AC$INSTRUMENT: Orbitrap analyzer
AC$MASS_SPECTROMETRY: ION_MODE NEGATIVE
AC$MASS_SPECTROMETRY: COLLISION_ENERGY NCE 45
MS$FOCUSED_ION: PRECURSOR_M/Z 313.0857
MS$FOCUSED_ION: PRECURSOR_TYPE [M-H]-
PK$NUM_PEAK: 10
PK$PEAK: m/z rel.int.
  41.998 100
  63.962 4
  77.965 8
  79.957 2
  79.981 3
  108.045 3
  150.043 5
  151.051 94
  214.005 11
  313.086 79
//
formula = C13H18N2O5S
smiles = N(C(=O)c1ccc(=O)n(C)c1)S(=O)(=O)CC1CCCCO1
